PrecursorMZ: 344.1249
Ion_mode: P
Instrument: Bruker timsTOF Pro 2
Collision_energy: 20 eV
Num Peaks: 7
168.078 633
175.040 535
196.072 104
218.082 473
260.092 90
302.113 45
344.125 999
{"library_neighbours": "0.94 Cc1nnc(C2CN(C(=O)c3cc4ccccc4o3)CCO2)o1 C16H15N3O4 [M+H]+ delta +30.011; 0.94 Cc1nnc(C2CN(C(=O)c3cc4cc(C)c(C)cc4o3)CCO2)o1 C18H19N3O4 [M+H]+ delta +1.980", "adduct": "[M+H]+", "neutral_mass": "343.1168", "formula": "C17H17N3O5", "fragments": "302.113 C15H16N3O4+, 260.092 C14H14NO4+, 218.082 C12H12NO3+, 196.072 C8H10N3O3+, 175.040 C10H7O3+, 168.078 C7H10N3O2+", "name": "4-(7-methoxy-1-benzofuran-2-carbonyl)-2-(5-methyl-1,3,4-oxadiazol-2-yl)morpholine", "smiles": "COc1cccc2cc(C(=O)N3CCOC(c4nnc(C)o4)C3)oc12"}
